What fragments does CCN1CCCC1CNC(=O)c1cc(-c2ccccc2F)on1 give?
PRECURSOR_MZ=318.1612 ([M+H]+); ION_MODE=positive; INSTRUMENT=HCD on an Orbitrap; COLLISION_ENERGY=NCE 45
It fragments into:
DOMINANT (above 30% of base peak): 112.1120 [C7H14N+] | INTERMEDIATE (5-30%): 58.0651 [C3H8N+] / 84.0807 [C5H10N+] / 98.0963 [C6H12N+] / 155.1178 [C8H15N2O+] | MINOR (below 5%): 56.0494 [C3H6N+] / 67.0541 [C5H7+] / 123.0240 / 127.0864 [C6H11N2O+] / 208.0406 / 318.1616 [C17H21FN3O2+]
